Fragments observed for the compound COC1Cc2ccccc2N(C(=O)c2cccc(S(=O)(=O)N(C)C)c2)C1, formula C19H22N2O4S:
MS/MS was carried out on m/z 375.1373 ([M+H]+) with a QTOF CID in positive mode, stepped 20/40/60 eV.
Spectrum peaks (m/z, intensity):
- Big peaks [over 30%]: 212.0384 [C9H10NO3S+], 105.0338 [C7H5O+], 168.9961 [C7H5O3S+]
- Mid-size peaks [5 to 30%]: 343.1115 [C18H19N2O3S+], 375.1378 [C19H23N2O4S+], 121.0288, 132.0811 [C9H10N+], 77.0386 [C6H5+], 214.0359
- Small peaks [up to 5%]: 108.0809, 120.0211, 184.0435 [C8H10NO2S+]
